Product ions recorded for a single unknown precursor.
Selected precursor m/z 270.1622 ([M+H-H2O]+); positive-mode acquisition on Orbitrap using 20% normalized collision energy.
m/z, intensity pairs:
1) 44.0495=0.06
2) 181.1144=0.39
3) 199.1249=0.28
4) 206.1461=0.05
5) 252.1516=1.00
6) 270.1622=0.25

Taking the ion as [M+H-H2O]+, the neutral mass is 270.1622 + 17.0033 = 287.1655 Da.
Allowing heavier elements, C11H22BN3O5 fits at +0.8 ppm (RDBE 3).
Interpreting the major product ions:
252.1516 C11H19BN3O3+, loss of water (H2O)
206.1461 C10H17BN3O+, loss of CH4O3
199.1249 C8H16BN2O3+, loss of C3H5NO
181.1144 C8H14BN2O2+, loss of C3H7NO2
44.0495 C2H6N+, loss of C9H15BN2O4
Pretty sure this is Numidargistat, C11H22BN3O5, SMILES CC(N)C(=O)N1CC(CCCB(O)O)C(N)(C(=O)O)C1.
